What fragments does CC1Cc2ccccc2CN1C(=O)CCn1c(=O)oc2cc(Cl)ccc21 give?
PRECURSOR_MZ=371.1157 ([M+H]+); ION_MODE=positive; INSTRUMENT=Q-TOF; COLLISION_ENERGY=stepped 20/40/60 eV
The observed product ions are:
BIG PEAKS [30-100%]: m/z 182.0012 [C8H5ClNO2+], 224.0120 [C10H7ClNO3+], 371.1174 [C20H20ClN2O3+]
MID-SIZE PEAKS [5-30%]: m/z 111.0000, 131.0862 [C10H11+], 138.0110 [C7H5ClN+], 148.1126 [C10H14N+], 202.1235 [C13H16NO+]
Collision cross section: 190.4
